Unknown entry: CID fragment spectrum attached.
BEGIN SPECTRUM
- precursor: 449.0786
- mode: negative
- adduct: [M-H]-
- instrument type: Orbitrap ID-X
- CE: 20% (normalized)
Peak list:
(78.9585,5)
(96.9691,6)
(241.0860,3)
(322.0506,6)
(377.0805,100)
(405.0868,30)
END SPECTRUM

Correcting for [M-H]-, the parent compound comes out at 449.0786 + 1.0073 = 450.0859 Da.
Candidate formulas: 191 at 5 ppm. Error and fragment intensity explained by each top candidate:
C17H22ClF2N4O2PS +0.2 ppm, 93%
C19H28ClO4PS2 +0.8 ppm, 96%
C13H21F3N4O6S2 +0.9 ppm, 88%
C17H16FN6O6P +1.3 ppm, 100%
Taking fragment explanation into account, C17H16FN6O6P ranks highest (+1.3 ppm; RDBE 13).
So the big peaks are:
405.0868 C16H15FN6O4P-, loss of carbon dioxide (CO2)
96.9691 H2O4P-, loss of C17H13FN6O2; dihydrogen phosphate
78.9585 O3P-, loss of C17H15FN6O3; metaphosphate
Substructure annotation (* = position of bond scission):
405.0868 *C(COP(=O)(O)O)CN(*)c1ccc(-c2ccc(-c3nnn(C)n3)nc2)c(F)c1
96.9691 *OP(=O)(O)O
78.9585 *P(=O)(O)O
Assigned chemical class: Pyridines and derivatives / Phenylpyridines
Identified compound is Tedizolid phosphate; C17H16FN6O6P; n1(C)nnc(-c2ccc(-c3ccc(N4CC(COP(=O)(O)O)OC4=O)cc3F)cn2)n1
